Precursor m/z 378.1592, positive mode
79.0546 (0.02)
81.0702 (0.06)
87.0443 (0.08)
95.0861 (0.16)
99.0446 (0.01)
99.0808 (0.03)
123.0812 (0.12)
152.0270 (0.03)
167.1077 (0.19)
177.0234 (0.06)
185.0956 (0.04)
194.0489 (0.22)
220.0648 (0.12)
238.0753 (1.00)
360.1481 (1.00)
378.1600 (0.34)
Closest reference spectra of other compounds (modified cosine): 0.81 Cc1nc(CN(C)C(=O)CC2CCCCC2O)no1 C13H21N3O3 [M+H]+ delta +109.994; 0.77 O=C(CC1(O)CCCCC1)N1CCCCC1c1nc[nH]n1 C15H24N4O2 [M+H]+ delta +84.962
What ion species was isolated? [M+H]+
Q: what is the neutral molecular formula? C19H24ClN3O3
Rings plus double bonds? 9
Top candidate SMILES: O=C(CC1(O)CCCCC1)Nc1cc(-c2ccc(Cl)cc2)nn1CCO
Instrument: Bruker timsTOF Pro 2
Collision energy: 20/40/60 eV combined
Collision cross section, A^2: 186.1
